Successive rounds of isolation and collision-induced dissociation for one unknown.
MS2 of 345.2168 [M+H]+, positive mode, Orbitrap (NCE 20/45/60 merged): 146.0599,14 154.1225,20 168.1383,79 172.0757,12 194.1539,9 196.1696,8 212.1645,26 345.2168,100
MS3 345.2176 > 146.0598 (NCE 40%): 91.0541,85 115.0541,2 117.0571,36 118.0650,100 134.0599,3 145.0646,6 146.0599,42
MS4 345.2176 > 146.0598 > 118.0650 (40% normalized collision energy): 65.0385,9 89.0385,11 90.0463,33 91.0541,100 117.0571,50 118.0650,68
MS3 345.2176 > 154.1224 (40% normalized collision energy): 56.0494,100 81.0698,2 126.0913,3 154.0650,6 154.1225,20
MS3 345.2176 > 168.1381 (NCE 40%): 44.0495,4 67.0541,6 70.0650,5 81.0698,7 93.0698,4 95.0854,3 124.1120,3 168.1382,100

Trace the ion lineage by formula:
C20H29N2O3+ -(C11H21NO2)-> C9H8NO+ -(CO)-> C8H8N+
C20H29N2O3+ -(C11H13NO2)-> C9H16NO+
C20H29N2O3+ -(C10H11NO2)-> C10H18NO+
What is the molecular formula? C20H28N2O3
Structure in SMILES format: OC(COc1ccc2cc[nH]c2c1)CN1CCC2(CCOCC2)CC1
